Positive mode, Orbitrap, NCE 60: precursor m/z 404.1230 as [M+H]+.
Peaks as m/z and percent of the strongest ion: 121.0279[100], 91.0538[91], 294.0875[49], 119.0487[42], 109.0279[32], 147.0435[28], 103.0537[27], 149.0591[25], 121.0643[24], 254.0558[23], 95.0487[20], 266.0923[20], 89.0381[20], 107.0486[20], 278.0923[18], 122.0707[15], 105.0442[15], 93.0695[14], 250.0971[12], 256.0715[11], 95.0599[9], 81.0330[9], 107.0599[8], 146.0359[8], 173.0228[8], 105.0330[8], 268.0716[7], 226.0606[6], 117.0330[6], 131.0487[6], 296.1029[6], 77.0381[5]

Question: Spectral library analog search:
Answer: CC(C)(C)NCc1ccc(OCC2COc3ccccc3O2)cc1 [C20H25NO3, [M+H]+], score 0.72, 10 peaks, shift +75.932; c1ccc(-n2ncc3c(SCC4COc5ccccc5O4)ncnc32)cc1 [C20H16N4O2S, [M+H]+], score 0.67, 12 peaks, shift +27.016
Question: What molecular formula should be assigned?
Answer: C22H17N3O5
Question: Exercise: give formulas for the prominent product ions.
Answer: 294.0875 C16H12N3O3+, 121.0279 C7H5O2+, 119.0487 C8H7O+, 109.0279 C6H5O2+, 91.0538 C7H7+
Question: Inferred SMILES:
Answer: O=C(Nc1cnn(CC2COc3ccccc3O2)c1)c1cc(=O)c2ccccc2o1
